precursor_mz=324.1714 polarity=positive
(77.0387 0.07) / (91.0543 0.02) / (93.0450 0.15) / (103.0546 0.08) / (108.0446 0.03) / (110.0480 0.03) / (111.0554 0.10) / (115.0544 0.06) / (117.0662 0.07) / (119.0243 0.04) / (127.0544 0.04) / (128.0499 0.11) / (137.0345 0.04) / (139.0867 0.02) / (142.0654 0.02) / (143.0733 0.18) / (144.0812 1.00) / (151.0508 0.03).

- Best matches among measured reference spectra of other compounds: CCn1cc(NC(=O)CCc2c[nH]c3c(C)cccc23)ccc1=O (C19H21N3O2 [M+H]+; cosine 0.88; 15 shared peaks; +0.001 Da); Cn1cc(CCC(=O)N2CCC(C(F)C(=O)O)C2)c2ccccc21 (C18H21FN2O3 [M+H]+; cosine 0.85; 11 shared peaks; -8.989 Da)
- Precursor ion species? [M+H]+
- Computed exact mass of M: 323.1634
- From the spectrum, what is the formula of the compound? C19H21N3O2
- Assigned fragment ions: 144.0812 C10H10N+, 143.0733 C10H9N+, 128.0499 C9H6N+, 111.0554 C5H7N2O+, 93.0450 C5H5N2+
- Notes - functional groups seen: amide; benzene ring; pyridine; indole
- Identify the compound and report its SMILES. CCn1cc(NC(=O)CCc2cn(C)c3ccccc23)ccc1=O
- Instrument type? Bruker timsTOF Pro 2
- Energy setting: 60 eV
- CCS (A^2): 175.1
